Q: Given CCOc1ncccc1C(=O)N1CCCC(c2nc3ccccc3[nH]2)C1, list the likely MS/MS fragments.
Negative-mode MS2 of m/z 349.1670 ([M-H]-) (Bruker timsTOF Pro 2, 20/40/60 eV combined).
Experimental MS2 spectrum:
(94.030 6%) <C5H4NO->
(117.046 2%) <C7H5N2->
(119.025 3%) <C6H3N2O->
(130.054 4%) <C8H6N2->
(131.062 14%) <C8H7N2->
(137.036 11%) <C6H5N2O2->
(143.061 7%) <C9H7N2->
(169.077 2%) <C11H9N2->
(170.085 3%) <C11H10N2->
(171.093 8%) <C11H11N2->
(183.092 3%) <C12H11N2->
(198.104 6%) <C12H12N3->
(200.120 50%) <C12H14N3->
(321.136 13%) <C18H17N4O2->
(349.167 100%) <C20H21N4O2->
CCS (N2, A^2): 186.7
